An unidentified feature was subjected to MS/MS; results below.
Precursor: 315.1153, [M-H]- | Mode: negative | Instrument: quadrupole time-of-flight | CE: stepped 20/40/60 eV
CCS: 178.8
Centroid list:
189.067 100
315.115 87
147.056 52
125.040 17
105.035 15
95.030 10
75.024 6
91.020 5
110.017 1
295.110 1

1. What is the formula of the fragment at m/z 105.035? C7H5O-
2. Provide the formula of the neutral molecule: C17H17FN2O3
3. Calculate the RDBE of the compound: 10
4. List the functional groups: amide, methoxy, benzene ring, aryl fluoride
5. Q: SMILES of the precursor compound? COc1cccc(C(=O)Nc2cccc(NC(C)=O)c2C)c1F
